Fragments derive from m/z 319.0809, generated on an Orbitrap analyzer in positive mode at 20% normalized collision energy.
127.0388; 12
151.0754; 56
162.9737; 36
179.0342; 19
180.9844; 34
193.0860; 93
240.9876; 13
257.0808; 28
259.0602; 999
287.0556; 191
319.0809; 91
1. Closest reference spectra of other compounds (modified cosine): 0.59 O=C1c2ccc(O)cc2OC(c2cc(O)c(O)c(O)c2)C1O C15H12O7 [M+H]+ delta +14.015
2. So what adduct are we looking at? [M+H]+
3. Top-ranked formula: C16H14O7
4. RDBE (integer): 10
5. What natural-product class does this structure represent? Polyketides > Xanthones
6. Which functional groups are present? ester, phenol, alcohol, methoxy, benzene ring
7. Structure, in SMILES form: COC(=O)C1c2c(oc3cc(CO)cc(O)c3c2=O)C=CC1O
8. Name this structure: AGI-B4
9. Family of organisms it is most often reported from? Trichocomaceae
